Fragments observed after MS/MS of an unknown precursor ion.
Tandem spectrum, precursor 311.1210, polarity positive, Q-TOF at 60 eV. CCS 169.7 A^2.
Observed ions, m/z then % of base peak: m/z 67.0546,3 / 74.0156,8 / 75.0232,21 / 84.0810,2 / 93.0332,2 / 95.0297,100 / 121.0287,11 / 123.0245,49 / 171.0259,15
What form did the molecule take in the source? [M+H]+
Precursor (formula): C15H17F2N2O3+
Which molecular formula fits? C15H16F2N2O3
What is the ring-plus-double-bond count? 8
Which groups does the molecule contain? amide, benzene ring
Canonical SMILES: O=C(NCC(=O)N1CC2(CC2)C1)c1ccccc1OC(F)F
